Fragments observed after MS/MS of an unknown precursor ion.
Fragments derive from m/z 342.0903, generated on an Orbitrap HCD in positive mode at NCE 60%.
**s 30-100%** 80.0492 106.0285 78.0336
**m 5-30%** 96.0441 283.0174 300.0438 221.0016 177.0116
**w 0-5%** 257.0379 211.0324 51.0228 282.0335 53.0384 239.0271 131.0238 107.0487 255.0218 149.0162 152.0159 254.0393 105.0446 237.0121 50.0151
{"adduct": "[M+H]+", "formula": "C17H15N3O3S", "smiles": "CC(C)OC(=O)c1ccc2nc(NC(=O)c3cccnc3)sc2c1"}
